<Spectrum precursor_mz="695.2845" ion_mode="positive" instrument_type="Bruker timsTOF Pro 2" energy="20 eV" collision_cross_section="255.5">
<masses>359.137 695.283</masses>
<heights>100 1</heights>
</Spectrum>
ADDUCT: [2M+Na]+
NEUTRAL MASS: 336.1474
FORMULA: C20H20N2O3
